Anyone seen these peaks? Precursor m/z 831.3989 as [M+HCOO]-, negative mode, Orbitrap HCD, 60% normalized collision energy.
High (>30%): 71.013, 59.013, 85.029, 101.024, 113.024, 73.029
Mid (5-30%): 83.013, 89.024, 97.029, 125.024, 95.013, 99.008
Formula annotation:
C39H62O16
What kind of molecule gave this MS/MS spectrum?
Lipids and lipid-like molecules > Steroids and steroid derivatives > Steroidal glycosides
What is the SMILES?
CC(=O)C1=CCC2C3CCC4CC(OC5OC(CO)C(OC6OC(C)C(O)C(O)C6O)C(O)C5OC5OC(CO)C(O)C(O)C5O)CCC4(C)C3CCC12C
